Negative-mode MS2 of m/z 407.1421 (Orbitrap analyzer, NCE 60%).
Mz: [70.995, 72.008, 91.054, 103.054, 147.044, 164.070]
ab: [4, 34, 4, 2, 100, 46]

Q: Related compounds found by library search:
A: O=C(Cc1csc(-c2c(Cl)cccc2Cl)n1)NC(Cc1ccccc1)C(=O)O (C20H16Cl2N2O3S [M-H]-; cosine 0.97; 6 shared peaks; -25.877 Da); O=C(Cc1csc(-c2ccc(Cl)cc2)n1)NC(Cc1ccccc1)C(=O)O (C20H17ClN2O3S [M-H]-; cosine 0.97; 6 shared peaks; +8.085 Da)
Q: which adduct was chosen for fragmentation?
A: [M-H]-
Q: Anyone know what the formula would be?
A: C23H24N2O3S
Q: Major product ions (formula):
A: 164.070 C9H10NO2-, 147.044 C9H7O2-, 72.008 C2H2NO2-
Q: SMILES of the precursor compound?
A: CC(C)c1ccc(-c2nc(CC(=O)NC(Cc3ccccc3)C(=O)O)cs2)cc1
